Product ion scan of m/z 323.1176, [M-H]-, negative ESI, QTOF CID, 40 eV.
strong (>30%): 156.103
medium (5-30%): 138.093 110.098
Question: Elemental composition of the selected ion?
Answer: C16H20ClN2O3-
Question: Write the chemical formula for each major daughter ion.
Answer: 156.103 C8H14NO2-; 138.093 C8H12NO-; 110.098 C7H12N-
Question: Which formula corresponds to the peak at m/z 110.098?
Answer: C7H12N-
Question: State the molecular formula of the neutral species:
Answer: C16H21ClN2O3
Question: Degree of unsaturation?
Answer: 7
Question: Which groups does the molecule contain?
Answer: carboxylic acid; urea; benzene ring; piperidine; aryl chloride
Question: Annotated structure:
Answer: O=C(O)CCC1CCCCN1C(=O)NCc1cccc(Cl)c1
